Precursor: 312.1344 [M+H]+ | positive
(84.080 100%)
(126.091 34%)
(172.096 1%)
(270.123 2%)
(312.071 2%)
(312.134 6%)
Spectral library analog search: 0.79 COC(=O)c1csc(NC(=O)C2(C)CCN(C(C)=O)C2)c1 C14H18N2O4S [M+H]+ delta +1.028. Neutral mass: 311.1270. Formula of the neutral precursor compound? C17H17N3O3. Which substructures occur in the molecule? amide, benzene ring, pyrrolidine, furan. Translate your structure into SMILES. CC(=O)N1CCC(C)(c2nc(-c3cc4ccccc4o3)no2)C1. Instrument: Orbitrap ID-X. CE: NCE 20%.
